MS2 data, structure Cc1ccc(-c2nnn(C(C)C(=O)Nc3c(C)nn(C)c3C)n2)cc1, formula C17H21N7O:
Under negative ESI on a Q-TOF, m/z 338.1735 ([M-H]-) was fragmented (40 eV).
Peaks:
s (above 30% of base peak): m/z 131.0615 159.0671 [C8H7N4-]
m (5-30%): m/z 103.0553
Collision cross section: 192.6
